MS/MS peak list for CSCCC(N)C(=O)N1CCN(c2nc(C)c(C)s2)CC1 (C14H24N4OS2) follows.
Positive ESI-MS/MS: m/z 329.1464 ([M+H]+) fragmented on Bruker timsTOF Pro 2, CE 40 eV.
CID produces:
 Product m/z         Int.   annotation
    104.0539            9     C4H10NS+
    129.0488            8     C5H9N2S+
    155.0649           47    C7H11N2S+
    157.0148            5
    181.0802           10    C9H13N2S+
    182.0788            4
    196.0907            4    C9H14N3S+
    198.1071          100    C9H16N3S+
